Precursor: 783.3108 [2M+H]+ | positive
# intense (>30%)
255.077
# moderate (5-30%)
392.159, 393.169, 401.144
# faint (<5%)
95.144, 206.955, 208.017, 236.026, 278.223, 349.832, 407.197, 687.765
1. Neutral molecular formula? C22H21N3O4
2. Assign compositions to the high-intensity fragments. 392.159 C22H22N3O4+; 255.077 C14H11N2O3+
3. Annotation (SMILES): CCOc1ccc(NC(=O)c2ccc(NC(=O)c3ccn(C)c(=O)c3)cc2)cc1
4. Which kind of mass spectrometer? Bruker timsTOF Pro 2
5. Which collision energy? stepped 20/40/60 eV
6. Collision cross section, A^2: 215.7
